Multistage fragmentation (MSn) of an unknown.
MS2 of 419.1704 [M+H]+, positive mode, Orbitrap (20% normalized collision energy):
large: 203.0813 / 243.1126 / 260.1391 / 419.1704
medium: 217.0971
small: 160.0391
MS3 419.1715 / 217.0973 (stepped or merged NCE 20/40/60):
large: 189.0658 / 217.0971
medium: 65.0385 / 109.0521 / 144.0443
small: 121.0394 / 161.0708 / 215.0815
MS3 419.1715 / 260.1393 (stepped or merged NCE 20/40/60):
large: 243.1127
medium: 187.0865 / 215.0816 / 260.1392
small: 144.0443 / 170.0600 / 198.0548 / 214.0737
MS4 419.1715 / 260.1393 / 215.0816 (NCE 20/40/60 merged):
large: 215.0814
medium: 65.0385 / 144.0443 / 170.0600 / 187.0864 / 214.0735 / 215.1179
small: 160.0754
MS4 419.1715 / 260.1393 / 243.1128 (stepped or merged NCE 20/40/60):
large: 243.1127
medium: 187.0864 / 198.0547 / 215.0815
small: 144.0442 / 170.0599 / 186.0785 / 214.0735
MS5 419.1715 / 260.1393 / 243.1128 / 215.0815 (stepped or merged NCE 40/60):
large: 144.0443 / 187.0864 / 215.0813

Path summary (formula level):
C23H23N4O4+, minus C11H10N2O2 gives C12H13N2O2+
C23H23N4O4+, minus C9H5NO2 gives C14H18N3O2+, minus C2H7N gives C12H11N2O2+
C23H23N4O4+, minus C9H5NO2 gives C14H18N3O2+, minus H3N gives C14H15N2O2+, minus C2H4 gives C12H11N2O2+
Question: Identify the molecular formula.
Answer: C23H22N4O4
Question: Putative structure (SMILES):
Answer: C(Cn1nc(-c2ccc(OCC)cc2)ccc1=O)NC(=O)Cc1noc2ccccc12
